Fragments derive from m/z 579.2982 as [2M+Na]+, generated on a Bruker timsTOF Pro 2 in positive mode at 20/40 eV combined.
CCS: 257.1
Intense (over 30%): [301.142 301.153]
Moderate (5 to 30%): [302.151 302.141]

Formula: C14H19FN4O
